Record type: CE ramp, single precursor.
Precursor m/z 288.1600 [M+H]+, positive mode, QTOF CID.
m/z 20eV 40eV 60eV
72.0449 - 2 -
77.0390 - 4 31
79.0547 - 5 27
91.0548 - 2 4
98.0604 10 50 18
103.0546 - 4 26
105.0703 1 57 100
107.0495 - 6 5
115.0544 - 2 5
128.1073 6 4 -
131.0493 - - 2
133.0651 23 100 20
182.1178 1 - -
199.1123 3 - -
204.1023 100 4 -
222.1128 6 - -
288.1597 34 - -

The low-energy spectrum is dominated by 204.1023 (C12H14NO2+), the high-energy spectrum by 105.0703 (C8H9+).
- Exercise: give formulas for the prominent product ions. 204.1023 C12H14NO2+, 133.0651 C9H9O+, 105.0703 C8H9+, 103.0546 C8H7+, 98.0604 C5H8NO+, 79.0547 C6H7+, 77.0390 C6H5+
- Assigned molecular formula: C17H21NO3
- Output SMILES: O=C(C1CCc2ccccc2O1)N1CCOCC12CCC2
